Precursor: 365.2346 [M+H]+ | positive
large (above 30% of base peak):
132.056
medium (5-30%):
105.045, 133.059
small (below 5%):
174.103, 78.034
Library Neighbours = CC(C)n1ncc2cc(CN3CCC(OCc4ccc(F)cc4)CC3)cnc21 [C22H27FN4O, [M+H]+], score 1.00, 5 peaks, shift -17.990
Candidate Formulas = C22H28N4O (+2.8 ppm), C16H30F2N4O3 (-3.5 ppm), C18H34ClFN2O2 (-5.4 ppm); 28 CHNOPSFCl formulas within 10 ppm
Formula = C22H28N4O
Fragments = 174.103 C10H12N3+, 132.056 C7H6N3+
Rdbe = 11
Smiles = CC(C)n1ncc2cc(CN3CCC(OCc4ccccc4)CC3)cnc21
Instrument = Bruker timsTOF Pro 2
Collision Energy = 60 eV
Ccs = 201.0
